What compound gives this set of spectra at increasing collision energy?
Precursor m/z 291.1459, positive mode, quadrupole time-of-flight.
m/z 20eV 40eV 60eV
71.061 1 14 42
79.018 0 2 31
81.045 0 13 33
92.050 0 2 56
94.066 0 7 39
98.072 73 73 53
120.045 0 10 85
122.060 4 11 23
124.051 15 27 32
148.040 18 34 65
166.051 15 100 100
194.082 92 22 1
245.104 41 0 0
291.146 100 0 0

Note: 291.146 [C14H19N4O3+] is the top peak at low CE, replaced by 166.051 [C8H8NO3+] once the energy is high.
Name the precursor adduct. [M+H]+
Fragment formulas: 245.104 C12H13N4O2+; 194.082 C10H12NO3+; 166.051 C8H8NO3+; 148.040 C8H6NO2+; 124.051 C5H6N3O+; 122.060 C7H8NO+; 120.045 C7H6NO+; 98.072 C4H8N3+
Molecular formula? C14H18N4O3
Assigned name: ethyl 2,4-dimethyl-5-[(1-methyl-1H-pyrazol-4-yl)carbamoyl]-1H-pyrrole-3-carboxylate
Predicted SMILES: CCOC(=O)c1c(C)[nH]c(C(=O)Nc2cnn(C)c2)c1C
